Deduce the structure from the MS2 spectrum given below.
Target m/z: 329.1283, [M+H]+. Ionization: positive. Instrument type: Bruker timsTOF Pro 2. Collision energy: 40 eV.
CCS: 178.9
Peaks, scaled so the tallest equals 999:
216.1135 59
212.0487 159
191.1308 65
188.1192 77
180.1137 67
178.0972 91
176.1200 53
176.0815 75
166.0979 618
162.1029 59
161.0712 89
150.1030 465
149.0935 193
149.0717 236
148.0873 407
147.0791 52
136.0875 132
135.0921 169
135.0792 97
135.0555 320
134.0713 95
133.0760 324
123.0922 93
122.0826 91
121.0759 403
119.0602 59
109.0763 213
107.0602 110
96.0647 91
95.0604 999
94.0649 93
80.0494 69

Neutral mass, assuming [M+H]+: 329.1283 - 1.0073 = 328.1210 Da.
Accurate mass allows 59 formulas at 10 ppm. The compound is C13H20N4O4S (+1.5 ppm, 6 rings plus double bonds).
What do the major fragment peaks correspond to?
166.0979 C8H12N3O+, loss of C5H9NO3S
150.1030 C8H12N3+, loss of C5H9NO4S
149.0717 C8H9N2O+, loss of C5H12N2O3S
148.0873 C8H10N3+, loss of C5H11NO4S
135.0555 C7H7N2O+, loss of C6H14N2O3S
133.0760 C8H9N2+, loss of C5H12N2O4S
121.0759 C7H9N2+, loss of C6H12N2O4S
109.0763 C6H9N2+, loss of C7H12N2O4S
95.0604 C5H7N2+, loss of C8H14N2O4S
Fragment-to-structure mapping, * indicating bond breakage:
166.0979 *C(C(=O)NC)C(*)c1cnn(C)c1
150.1030 *C1CN(*)CC1c1cnn(C)c1
148.0873 *C1CN(*)CC1c1cnn(C)c1
109.0763 *CC(*)c1cnn(C)c1
Compound: (3R,4S)-N-methyl-4-(1-methyl-1H-pyrazol-4-yl)-1-(oxetane-3-sulfonyl)pyrrolidine-3-carboxamide. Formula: C13H20N4O4S. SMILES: CNC(=O)C1CN(S(=O)(=O)C2COC2)CC1c1cnn(C)c1.
